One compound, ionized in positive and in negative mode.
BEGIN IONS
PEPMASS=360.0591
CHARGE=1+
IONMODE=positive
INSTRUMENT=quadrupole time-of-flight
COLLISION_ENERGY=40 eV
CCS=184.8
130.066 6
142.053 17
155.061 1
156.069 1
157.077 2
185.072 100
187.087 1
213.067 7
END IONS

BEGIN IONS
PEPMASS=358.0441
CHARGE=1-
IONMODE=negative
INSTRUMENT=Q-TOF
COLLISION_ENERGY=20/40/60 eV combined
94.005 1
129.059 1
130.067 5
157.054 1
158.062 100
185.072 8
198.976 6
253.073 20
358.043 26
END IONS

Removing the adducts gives 359.0518 from 360.0591 as [M+H]+, 359.0514 from 358.0441 as [M-H]-.
What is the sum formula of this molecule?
C15H13N5O2S2
Peak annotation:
from the [M-H]- precursor, 185.072 C11H9N2O-
Output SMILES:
n1(-c2cccc(C)c2)ccc(=O)c(C(=O)Nc2nnc(SC)s2)n1
